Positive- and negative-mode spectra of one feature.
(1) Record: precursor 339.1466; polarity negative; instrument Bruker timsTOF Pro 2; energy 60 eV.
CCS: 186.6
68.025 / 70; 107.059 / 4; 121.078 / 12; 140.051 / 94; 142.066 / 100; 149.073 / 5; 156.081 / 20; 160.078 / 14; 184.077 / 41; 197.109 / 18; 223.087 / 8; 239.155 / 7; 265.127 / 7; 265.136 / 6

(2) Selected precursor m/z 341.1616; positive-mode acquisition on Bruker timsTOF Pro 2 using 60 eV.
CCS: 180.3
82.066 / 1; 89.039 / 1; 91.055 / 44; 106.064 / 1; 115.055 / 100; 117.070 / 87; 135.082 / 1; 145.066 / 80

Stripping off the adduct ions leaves 340.1539 from 339.1466 as [M-H]-; 340.1543 from 341.1616 as [M+H]+.
What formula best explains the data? C18H20N4O3
Fragment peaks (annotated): from the [M+H]+ precursor, 145.066 C10H9O+; 117.070 C9H9+; 115.055 C9H7+; 91.055 C7H7+
Putative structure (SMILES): O=C(NC1CC(C(=O)O)CC1n1ccnn1)c1ccc2c(c1)CCC2
